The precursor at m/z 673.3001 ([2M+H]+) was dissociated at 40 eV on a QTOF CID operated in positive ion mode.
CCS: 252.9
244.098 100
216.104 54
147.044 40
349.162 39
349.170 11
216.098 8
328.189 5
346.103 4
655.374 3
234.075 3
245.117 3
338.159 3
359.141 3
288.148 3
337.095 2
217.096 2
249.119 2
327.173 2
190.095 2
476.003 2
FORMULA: C20H20N2O3
FRAGMENTS: 244.098 C14H14NO3+, 216.104 C13H14NO2+, 147.044 C9H7O2+
GROUPS: amide; benzene ring; pyrrolidine
SMILES: C1CC(C(=O)Nc2ccccc2)N(C(=O)c2ccc3c(c2)CCO3)C1
